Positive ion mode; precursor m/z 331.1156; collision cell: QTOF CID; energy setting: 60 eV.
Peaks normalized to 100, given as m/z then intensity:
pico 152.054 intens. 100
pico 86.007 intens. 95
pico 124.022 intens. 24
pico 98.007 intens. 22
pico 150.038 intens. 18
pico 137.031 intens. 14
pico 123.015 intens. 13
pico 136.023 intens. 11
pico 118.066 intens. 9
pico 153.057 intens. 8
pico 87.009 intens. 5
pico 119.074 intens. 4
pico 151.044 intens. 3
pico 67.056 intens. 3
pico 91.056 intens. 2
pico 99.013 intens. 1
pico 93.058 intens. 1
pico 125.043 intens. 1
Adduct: [M+H]+
Neutral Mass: 330.1072
Precursor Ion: C14H23N2O3S2+
Fragments: 152.054 C8H10NS+, 150.038 C8H8NS+, 124.022 C6H6NS+, 98.007 C4H4NS+, 86.007 C3H4NS+
Formula: C14H22N2O3S2
Rdbe: 5
Groups: methoxy, sulfonamide, thiazole
Smiles: COCC1(S(=O)(=O)NC2(c3nccs3)CCCC2)CC1C
Name: rac-(1R,2R)-1-(methoxymethyl)-2-methyl-N-[1-(1,3-thiazol-2-yl)cyclopentyl]cyclopropane-1-sulfonamide
